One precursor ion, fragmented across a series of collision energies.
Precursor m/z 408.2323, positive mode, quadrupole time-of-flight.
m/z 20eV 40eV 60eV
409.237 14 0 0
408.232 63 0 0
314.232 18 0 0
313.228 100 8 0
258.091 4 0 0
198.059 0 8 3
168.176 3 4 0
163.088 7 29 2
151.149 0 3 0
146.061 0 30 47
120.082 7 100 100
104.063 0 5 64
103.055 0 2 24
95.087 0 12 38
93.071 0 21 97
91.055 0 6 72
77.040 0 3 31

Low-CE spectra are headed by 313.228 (C20H29N2O+); high-CE spectra are headed by 120.082 (C8H10N+).
What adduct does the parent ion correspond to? [M+H]+. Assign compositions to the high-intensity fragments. 313.228 C20H29N2O+; 163.088 C9H11N2O+; 146.061 C9H8NO+; 120.082 C8H10N+; 104.063 C8H8+; 103.055 C8H7+; 95.087 C7H11+; 93.071 C7H9+. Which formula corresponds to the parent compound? C21H33N3O3S. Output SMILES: CNS(=O)(=O)Cc1ccc(CNC(=O)NC2CCC3(CCCCC3)CC2)cc1.
